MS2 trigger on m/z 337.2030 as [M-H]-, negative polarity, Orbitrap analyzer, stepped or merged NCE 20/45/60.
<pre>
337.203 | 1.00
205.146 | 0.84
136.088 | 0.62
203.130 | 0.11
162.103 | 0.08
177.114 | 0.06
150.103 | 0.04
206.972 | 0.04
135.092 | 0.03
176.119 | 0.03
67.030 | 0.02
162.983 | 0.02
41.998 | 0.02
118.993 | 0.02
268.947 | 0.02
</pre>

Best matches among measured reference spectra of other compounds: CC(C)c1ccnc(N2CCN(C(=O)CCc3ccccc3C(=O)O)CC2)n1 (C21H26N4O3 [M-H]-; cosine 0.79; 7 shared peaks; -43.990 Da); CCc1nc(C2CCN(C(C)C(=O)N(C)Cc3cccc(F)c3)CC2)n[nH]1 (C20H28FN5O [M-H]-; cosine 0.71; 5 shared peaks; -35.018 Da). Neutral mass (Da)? 338.2107. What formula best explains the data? C20H26N4O. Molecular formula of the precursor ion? C20H25N4O-. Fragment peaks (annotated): 205.146 C11H17N4-, 203.130 C11H15N4-, 177.114 C9H13N4-, 162.103 C9H12N3-, 150.103 C8H12N3-, 136.088 C7H10N3-. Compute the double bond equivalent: 10. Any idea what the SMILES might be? CC(C)c1nccc(NC2CCN(C(=O)CCc3ccccc3)C2)n1.
